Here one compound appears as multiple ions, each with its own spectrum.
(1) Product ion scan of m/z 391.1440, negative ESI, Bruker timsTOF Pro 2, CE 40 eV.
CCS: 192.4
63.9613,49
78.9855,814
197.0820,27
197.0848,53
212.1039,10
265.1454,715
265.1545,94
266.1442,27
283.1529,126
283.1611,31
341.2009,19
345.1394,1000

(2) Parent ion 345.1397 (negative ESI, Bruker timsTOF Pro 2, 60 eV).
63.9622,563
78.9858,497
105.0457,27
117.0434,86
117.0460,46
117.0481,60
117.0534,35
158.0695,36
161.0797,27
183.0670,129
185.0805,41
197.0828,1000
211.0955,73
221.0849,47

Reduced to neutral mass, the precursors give 346.1458 from 391.1440 as [M+HCOO]-, 346.1470 from 345.1397 as [M-H]-.
1. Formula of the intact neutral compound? C17H22N4O2S
2. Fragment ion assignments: from the [M-H]- precursor, 211.0955 C12H11N4-; 197.0828 C11H9N4-; 183.0670 C10H7N4-; 78.9858 CH3O2S-; 63.9622 O2S-
3. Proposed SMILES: CS(=O)(=O)C1CCCN(c2cc(Nc3ccccc3)ncn2)CC1
4. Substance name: 6-(4-methanesulfonylazepan-1-yl)-N-phenylpyrimidin-4-amine
